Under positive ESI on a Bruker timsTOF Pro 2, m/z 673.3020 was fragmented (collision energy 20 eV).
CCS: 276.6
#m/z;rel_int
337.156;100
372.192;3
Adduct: [2M+H]+
Formula: C17H21FN2O4
